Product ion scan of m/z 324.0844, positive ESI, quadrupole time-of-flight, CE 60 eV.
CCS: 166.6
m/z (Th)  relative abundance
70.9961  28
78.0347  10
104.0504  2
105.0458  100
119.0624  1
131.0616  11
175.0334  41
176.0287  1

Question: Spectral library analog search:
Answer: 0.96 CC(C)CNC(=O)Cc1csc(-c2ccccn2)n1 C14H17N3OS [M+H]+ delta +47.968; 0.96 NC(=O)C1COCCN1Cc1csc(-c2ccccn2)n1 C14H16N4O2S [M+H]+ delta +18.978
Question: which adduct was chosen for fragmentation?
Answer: [M+H]+
Question: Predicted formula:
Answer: C14H17N3O2S2
Question: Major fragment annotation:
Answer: 175.0334 C9H7N2S+, 78.0347 C5H4N+, 70.9961 C3H3S+
Question: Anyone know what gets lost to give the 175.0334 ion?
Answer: C5H11NO2S
Question: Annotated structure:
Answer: O=S1(=O)CCCC1CNCc1csc(-c2ccccn2)n1
Question: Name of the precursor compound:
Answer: 2-[({[2-(pyridin-2-yl)-1,3-thiazol-4-yl]methyl}amino)methyl]-1lambda6-thiolane-1,1-dione
